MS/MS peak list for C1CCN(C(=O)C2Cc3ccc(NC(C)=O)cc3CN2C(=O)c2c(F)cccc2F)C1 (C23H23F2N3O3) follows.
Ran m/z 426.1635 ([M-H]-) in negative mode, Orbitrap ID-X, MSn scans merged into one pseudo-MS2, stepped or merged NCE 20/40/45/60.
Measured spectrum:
41.998=7 CNO-
73.008=26 C6H-
93.014=36 C6H2F-
113.020=20 C6H3F2-
118.066=24 C8H8N-
149.027=45
160.076=100 C10H10NO-
177.023=6
187.087=6 C11H11N2O-
246.079=19
293.073=6 C17H10FN2O2-
307.087=8
426.161=42 C23H22F2N3O3-
